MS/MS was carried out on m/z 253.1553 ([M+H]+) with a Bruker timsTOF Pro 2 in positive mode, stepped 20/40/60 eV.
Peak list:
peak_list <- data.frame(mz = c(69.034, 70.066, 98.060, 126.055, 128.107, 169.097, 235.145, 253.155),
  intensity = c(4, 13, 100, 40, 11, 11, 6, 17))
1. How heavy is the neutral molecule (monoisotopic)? 252.1474
2. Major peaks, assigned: 126.055 C6H8NO2+; 98.060 C5H8NO+; 70.066 C4H8N+
3. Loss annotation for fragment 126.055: C7H13NO
4. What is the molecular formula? C13H20N2O3
5. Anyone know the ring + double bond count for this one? 5
6. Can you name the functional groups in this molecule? amide; lactam
7. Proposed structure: C1N(C(=O)CN2CCCC2=O)CCOCC12CC2
